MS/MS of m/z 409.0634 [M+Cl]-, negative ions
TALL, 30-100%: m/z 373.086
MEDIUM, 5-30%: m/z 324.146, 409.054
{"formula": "C18H18N2O5S", "fragments": "373.086 C18H17N2O5S-", "neutral_losses": "ClH (hydrogen chloride) to 373.086", "smiles": "O=C(Nc1ccc2c(c1)OCCO2)C1COCC(=O)N1Cc1cccs1", "instrument": "Orbitrap ID-X", "collision_energy": "15% (normalized)"}
